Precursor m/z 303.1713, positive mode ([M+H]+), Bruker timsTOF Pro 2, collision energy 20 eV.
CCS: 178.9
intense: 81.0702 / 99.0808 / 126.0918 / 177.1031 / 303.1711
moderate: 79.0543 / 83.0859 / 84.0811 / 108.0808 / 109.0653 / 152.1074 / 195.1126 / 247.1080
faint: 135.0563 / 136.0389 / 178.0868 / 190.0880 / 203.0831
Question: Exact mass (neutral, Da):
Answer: 302.1630
Question: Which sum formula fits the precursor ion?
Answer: C17H23N2O3+
Question: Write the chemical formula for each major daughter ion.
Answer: 247.1080 C13H15N2O3+; 177.1031 C10H13N2O+; 136.0389 C7H6NO2+; 109.0653 C7H9O+; 99.0808 C6H11O+; 83.0859 C6H11+; 81.0702 C6H9+; 79.0543 C6H7+
Question: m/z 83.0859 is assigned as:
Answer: C6H11+
Question: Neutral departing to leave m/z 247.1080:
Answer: C4H8
Question: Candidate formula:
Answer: C17H22N2O3
Question: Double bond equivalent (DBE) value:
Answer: 8
Question: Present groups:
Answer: benzene ring
Question: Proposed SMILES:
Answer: CCCOc1cccc(-c2noc(C3CCC(C)(C)O3)n2)c1
